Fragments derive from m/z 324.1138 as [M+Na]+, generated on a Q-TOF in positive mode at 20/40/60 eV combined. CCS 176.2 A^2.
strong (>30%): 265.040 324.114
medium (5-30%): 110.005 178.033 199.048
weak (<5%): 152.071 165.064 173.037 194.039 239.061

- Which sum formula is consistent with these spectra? C13H17F2N3O3
- Annotated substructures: amide, aniline nitrogen, urea, benzene ring
- Can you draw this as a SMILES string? CCCNC(=O)NC(=O)CNc1ccccc1OC(F)F
- Structure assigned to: 1-(2-{[2-(difluoromethoxy)phenyl]amino}acetyl)-3-propylurea
